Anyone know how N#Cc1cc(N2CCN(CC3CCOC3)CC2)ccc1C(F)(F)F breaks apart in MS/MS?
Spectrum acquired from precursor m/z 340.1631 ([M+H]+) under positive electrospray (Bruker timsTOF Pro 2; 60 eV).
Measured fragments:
197.033 100
170.022 41
152.031 38
205.057 32
193.058 26
225.063 20
253.082 20
238.059 16
177.026 14
153.045 11
70.065 10
98.084 10
173.052 10
125.020 10
213.063 7
179.041 6
155.061 6
252.075 6
Ion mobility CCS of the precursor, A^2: 178.4
